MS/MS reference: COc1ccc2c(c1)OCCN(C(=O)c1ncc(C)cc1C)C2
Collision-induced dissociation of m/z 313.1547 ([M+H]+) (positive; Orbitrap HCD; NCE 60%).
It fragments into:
<pre>
- 45.0335:88 C2H5O+
- 79.0541:42 C6H7+
- 106.0649:72 C7H8N+
- 124.0755:716 C7H10NO+
- 133.0758:999 C8H9N2+
- 152.0704:67 C8H10NO2+
- 177.1022:207 C10H13N2O+
</pre>
